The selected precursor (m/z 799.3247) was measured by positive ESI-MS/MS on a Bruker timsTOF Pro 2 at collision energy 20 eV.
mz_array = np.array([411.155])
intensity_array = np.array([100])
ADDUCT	[2M+Na]+
FORMULA	C20H25ClN4O2
